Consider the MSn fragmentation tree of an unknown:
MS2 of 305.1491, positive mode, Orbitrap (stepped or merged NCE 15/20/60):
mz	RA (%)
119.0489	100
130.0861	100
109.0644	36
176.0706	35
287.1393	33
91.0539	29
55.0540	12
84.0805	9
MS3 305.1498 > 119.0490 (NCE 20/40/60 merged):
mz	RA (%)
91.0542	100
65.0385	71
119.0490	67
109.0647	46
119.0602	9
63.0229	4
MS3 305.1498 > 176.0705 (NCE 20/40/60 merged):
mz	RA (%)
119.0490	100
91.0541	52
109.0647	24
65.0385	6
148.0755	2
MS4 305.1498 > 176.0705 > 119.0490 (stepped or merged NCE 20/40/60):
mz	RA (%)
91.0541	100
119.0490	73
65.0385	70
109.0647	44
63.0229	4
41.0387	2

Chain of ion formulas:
C16H21N2O4+ -(C8H14N2O3)-> C8H7O+
C16H21N2O4+ -(C6H11NO2)-> C10H10NO2+ -(C2H3NO)-> C8H7O+
{"adduct": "[M+H]+", "formula": "C16H20N2O4", "smiles": "Cc1cccc(C(=O)NCC(=O)NCC2(C(=O)O)CCC2)c1"}
